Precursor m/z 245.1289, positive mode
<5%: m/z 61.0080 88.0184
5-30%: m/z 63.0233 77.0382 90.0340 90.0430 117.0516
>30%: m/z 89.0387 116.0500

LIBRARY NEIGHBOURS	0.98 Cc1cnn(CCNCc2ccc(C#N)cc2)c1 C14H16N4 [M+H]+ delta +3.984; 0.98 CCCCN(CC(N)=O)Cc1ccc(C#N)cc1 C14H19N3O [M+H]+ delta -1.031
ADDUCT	[M+H]+
FORMULA	C14H16N2O2
PRECURSOR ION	C14H17N2O2+
SMILES	N#Cc1ccc(CNC(=O)C2CCOCC2)cc1
INSTRUMENT	Bruker timsTOF Pro 2
COLLISION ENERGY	60 eV
CCS	162.9
